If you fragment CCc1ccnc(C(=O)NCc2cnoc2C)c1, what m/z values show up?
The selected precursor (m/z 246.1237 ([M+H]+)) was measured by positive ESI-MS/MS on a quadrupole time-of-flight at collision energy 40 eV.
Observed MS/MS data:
* 77.039[8]
* 79.055[11]
* 96.045[10]
* 106.066[100]
* 124.077[8]
* 134.061[5]
* 151.088[2]
CCS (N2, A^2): 163.0
